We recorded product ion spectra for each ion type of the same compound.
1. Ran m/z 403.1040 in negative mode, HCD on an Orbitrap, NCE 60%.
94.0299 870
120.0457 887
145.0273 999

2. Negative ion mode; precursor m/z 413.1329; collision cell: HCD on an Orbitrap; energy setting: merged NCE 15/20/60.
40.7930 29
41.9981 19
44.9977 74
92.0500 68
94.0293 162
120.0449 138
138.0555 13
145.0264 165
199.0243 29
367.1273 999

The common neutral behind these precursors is 368.1346 from 403.1040 as [M+Cl]-; 368.1347 from 413.1329 as [M+HCOO]-.
Empirical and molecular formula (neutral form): C18H19F3N2O3
What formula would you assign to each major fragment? from the [M+HCOO]- precursor, 367.1273 C18H18F3N2O3-, 120.0449 C7H6NO-, 94.0293 C5H4NO-, 92.0500 C6H6N-
2D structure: COCCn1cc(C(=O)NC(C)c2cccc(C(F)(F)F)c2)ccc1=O
